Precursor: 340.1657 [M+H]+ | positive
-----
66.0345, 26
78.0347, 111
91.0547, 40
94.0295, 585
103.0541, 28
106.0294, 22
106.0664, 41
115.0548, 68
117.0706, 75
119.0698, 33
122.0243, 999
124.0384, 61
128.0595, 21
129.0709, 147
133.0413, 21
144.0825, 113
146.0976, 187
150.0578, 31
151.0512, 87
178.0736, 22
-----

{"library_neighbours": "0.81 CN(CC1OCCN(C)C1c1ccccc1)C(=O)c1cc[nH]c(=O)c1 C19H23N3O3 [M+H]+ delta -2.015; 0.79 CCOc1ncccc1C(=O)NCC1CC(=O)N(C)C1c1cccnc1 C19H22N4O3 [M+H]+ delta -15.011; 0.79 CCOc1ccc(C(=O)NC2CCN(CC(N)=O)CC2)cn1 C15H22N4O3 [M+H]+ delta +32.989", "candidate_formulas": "C19H21N3O3 (+0.4 ppm), C14H22ClN7O (+2.9 ppm), C17H20F3N3O (+7.6 ppm), C14H27FNO5P (-7.9 ppm), C15H27ClFNO4 (-8.4 ppm); 45 CHNOPSFCl formulas within 10 ppm", "formula": "C19H21N3O3", "smiles": "n1cc(C(=O)N2CCC(C(N)=O)(c3ccccc3)C2)ccc1OCC", "instrument": "Bruker timsTOF Pro 2", "collision_energy": "60 eV", "ccs": "183.8"}
